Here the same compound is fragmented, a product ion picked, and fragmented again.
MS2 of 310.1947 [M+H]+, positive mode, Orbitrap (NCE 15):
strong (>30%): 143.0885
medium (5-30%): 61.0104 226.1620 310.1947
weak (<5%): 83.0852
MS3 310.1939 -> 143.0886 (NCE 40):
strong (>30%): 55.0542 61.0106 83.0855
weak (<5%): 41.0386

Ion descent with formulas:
C16H28N3OS+ -(C8H13N3O)-> C8H15S+
1. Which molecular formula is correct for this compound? C16H27N3OS
2. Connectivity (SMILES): Cc1nc(C2(NCCSC3CCCCC3)CCCC2)no1
